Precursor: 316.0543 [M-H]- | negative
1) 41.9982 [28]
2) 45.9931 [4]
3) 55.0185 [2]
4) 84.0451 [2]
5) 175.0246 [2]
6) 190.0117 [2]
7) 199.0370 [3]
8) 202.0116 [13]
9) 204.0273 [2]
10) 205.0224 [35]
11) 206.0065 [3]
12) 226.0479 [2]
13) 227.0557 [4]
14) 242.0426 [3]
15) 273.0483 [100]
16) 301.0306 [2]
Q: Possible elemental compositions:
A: C10H21ClNO4PS (-0.5 ppm), C8H15ClF2N5O2P (-1.3 ppm), C12H10F3N3O4 (-2.4 ppm), C9H19NO7S2 (+4.0 ppm); 33 CHNOPSFCl formulas within 5 ppm
Q: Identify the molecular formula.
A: C12H10F3N3O4
Q: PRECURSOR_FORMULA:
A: C12H9F3N3O4-
Q: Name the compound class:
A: Organoheterocyclic compounds > Azolidines > Imidazolidines
Q: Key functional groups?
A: imide; nitro; urea; benzene ring; trifluoromethyl
Q: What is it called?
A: nilutamide
Q: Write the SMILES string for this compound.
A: CC1(C)NC(=O)N(c2ccc([N+](=O)[O-])c(C(F)(F)F)c2)C1=O
Q: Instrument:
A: Orbitrap ID-X
Q: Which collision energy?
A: NCE 45%
